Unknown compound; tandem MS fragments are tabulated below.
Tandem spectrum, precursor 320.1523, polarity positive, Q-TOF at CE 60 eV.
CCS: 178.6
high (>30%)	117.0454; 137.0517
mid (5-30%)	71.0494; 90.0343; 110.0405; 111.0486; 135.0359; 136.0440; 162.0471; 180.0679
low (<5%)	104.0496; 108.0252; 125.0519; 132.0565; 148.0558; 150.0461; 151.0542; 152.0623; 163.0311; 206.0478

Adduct [M+H]+ -> M = 320.1523 - 1.0073 = 319.1450 Da
34 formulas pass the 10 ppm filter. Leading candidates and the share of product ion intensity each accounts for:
C16H22N3O2P +0.2 ppm, 91%
C15H18FN5O2 +1.8 ppm, 99%
C13H17F4N5 +9.4 ppm, 85%
C10H16F3N9 -9.6 ppm, 87%
Note: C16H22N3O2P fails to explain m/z 111.0486, but C15H18FN5O2 accounts for it as C6H6FN+.
Fragment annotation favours C15H18FN5O2, with a +1.8 ppm error and RDBE of 9.
Fragment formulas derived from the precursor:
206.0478 C8H5FN5O+, loss of C7H14O
180.0679 C7H7FN5+, loss of C8H12O2
148.0558 C9H7FN+, loss of C6H12N4O2
111.0486 C6H6FN+, loss of C9H13N4O2
110.0405 C6H5FN+, loss of C9H14N4O2
108.0252 C6H3FN+, loss of C9H16N4O2
90.0343 C6H4N+, loss of C9H15FN4O2
71.0494 C4H7O+, loss of C11H12FN5O
Fragment-to-structure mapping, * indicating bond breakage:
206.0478 *C(=O)Nc1ccc(-c2nnnn2*)c(F)c1
180.0679 *Nc1ccc(-c2nnnn2*)c(F)c1
111.0486 *Nc1ccc(*)c(F)c1
110.0405 *Nc1ccc(*)c(F)c1
The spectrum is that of N-{3-fluoro-4-[1-(propan-2-yl)-1H-1,2,3,4-tetrazol-5-yl]phenyl}oxolane-2-carboxamide, C15H18FN5O2, SMILES c1(NC(=O)C2CCCO2)ccc(-c2nnnn2C(C)C)c(F)c1.
